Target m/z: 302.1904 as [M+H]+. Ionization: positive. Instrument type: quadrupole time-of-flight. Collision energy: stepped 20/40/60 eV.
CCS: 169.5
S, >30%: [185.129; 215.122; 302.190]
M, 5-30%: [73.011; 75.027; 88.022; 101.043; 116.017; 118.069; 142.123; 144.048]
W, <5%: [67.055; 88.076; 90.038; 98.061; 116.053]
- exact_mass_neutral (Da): 301.1824
- Possible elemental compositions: C22H23N (+0.2 ppm), C14H27N3O2S (+2.4 ppm), C16H28ClNO2 (+7.5 ppm), C15H28NO3P (+8.1 ppm); 13 CHNOPSFCl formulas within 10 ppm
- From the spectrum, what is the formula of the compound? C14H27N3O2S
- Parent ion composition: C14H28N3O2S+
- Which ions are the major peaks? 215.122 C10H19N2OS+; 185.129 C9H17N2O2+; 144.048 C6H10NOS+
- Structure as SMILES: CC(NC(=O)N1CCCSCC1)C(C)N1CCOCC1
